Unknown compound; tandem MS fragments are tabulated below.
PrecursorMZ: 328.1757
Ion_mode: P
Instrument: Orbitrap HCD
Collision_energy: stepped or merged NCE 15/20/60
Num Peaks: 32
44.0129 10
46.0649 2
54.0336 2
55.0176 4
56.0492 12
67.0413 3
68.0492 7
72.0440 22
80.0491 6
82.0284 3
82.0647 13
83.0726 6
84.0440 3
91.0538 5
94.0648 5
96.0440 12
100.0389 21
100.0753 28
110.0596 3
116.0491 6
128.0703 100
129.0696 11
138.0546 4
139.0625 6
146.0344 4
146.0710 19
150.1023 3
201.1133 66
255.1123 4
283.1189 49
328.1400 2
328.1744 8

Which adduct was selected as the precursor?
[M+H]+
Exact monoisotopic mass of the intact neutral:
327.1695
Formula, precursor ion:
C17H22N5O2+
What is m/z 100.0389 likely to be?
C4H6NO2+
Which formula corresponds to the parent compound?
C17H21N5O2
IHD?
10
What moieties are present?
amide; benzene ring
Inferred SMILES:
CCNC(=O)CCC(=O)N1CC(n2cc(-c3ccccc3)nn2)C1
